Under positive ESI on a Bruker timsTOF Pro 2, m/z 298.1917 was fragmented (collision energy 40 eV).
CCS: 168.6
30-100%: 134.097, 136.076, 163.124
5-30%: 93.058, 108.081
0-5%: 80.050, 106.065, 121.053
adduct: [M+H]+
precursor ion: C18H24N3O+
fragments: 163.124 C10H15N2+, 136.076 C8H10NO+, 134.097 C9H12N+, 108.081 C7H10N+, 93.058 C6H7N+
formula: C18H23N3O
smiles: CC(C)c1[nH]ccc1C(=O)N1CCCC(c2ccccn2)C1
name: 2-{1-[2-(propan-2-yl)-1H-pyrrole-3-carbonyl]piperidin-3-yl}pyridine
